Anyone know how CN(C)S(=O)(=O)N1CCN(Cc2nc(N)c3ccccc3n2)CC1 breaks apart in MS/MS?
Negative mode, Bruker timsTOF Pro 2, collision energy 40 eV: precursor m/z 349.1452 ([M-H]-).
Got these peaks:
**> 30 %** 226.111 [C12H12N5-]
**5–30 %** 123.023 [C2H7N2O2S-] / 157.064 / 158.071 / 173.083 / 183.068 [C10H7N4-] / 185.083 [C10H9N4-] / 199.099 [C11H11N4-] / 213.115 [C12H13N4-]
**≤ 5 %** 117.045 / 144.057 [C8H6N3-] / 240.125 [C13H14N5-] / 349.148 [C15H21N6O2S-]
